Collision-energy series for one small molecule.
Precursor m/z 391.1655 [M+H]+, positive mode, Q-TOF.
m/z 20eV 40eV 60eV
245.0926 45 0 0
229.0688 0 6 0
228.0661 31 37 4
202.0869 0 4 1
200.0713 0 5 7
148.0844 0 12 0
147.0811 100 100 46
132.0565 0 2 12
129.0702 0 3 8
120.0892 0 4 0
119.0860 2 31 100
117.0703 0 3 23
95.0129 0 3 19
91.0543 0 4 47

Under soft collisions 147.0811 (C10H11O+) leads; under hard collisions 119.0860 (C9H11+) leads.
Fragment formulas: 245.0926 C13H13N2O3+, 228.0661 C13H10NO3+, 147.0811 C10H11O+, 132.0565 C9H8O+, 119.0860 C9H11+, 117.0703 C9H9+, 95.0129 C5H3O2+, 91.0543 C7H7+. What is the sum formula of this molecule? C23H22N2O4. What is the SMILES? Cc1ccc(C(=O)NC2CCOc3c(C)cccc32)cc1NC(=O)c1ccco1.
